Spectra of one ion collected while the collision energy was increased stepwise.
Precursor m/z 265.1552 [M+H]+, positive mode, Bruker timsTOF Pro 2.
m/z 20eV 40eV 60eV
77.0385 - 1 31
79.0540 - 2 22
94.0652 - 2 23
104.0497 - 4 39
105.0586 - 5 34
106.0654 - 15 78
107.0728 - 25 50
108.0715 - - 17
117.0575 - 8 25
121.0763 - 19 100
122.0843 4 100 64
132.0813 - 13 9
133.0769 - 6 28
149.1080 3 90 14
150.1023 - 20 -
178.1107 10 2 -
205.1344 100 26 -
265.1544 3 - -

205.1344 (C12H17N2O+) rules the low-energy spectrum, and 121.0763 (C7H9N2+) rules the high-energy one.
Fragment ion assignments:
205.1344 C12H17N2O+, 178.1107 C10H14N2O+, 149.1080 C9H13N2+, 133.0769 C8H9N2+, 132.0813 C9H10N+, 122.0843 C7H10N2+, 121.0763 C7H9N2+, 117.0575 C8H7N+
Identify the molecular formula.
C14H20N2O3
Structure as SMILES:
CCC(=O)Nc1cccc(NC(C)C(=O)OC)c1C
